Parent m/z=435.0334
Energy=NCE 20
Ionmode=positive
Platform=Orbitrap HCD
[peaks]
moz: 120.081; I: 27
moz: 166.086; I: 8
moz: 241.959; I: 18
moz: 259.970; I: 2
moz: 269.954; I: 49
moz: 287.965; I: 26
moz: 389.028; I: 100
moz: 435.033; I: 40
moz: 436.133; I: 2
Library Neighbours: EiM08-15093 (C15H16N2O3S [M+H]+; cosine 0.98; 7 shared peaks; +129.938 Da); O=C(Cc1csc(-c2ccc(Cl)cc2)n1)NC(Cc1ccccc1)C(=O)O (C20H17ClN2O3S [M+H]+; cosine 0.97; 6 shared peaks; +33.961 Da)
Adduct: [M+H]+
Formula: C20H16Cl2N2O3S
Fragments: 389.028 C19H15Cl2N2OS+, 269.954 C11H6Cl2NOS+, 120.081 C8H10N+
Rdbe: 13
Smiles: O=C(Cc1csc(-c2c(Cl)cccc2Cl)n1)NC(Cc1ccccc1)C(=O)O
